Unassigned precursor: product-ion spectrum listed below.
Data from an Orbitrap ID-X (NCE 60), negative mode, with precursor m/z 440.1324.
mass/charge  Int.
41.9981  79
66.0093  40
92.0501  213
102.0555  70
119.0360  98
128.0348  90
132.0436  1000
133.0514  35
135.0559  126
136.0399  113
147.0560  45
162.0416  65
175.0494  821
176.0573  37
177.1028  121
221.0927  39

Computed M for [M-H]-: 440.1324 + 1.0073 = 441.1397
For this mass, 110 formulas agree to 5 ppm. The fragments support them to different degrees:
C19H19N7O6 0.0 ppm, 100%
C17H21F2N7O3S +0.5 ppm, 100%
C16H23ClF3N5O4 +1.4 ppm, 100%
Equal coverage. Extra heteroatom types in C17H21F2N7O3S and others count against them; C19H19N7O6 stands (0.0 ppm, RDBE 14).
Sub-formulas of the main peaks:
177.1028 C10H13N2O-, loss of C9H5N5O5
175.0494 C7H5N5O-, loss of C12H13N2O5
135.0559 C7H7N2O-, loss of C12H11N5O5
132.0436 C6H4N4-, loss of C13H14N3O6
128.0348 C5H6NO3-, loss of C14H12N6O3
119.0360 C5H3N4-, loss of C14H15N3O6
92.0501 C6H6N-, loss of C13H12N6O6
Assigned: 2-((4-((2-Amino-4-Oxo-1H-Pteridin-6-Yl)Methylamino)Benzoyl)Amino)Pentanedioic Acid / C19H19N7O6 / Nc1nc(=O)c2nc(CNc3ccc(C(=O)NC(CCC(=O)O)C(=O)O)cc3)cnc2[nH]1
